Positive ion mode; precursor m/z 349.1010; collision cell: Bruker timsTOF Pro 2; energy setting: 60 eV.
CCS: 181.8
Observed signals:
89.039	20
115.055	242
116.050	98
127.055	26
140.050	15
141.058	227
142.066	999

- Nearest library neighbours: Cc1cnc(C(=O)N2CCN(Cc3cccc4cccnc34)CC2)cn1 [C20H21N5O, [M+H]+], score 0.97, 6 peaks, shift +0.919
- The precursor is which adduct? [M+H]+
- What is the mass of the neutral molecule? 348.0932
- Formula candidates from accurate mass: C18H10F2N6 (+0.6 ppm), C20H16N2O2S (+1.4 ppm), C11H13N10O2P (-6.7 ppm), C16H22ClFO3S (-7.2 ppm), C11H15F2N6O3P (+7.4 ppm); 111 CHNOPSFCl formulas within 10 ppm
- So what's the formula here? C20H16N2O2S
- Deduce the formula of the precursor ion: C20H17N2O2S+
- Structure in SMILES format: O=S(=O)(NCc1cccc2cccnc12)c1ccc2ccccc2c1
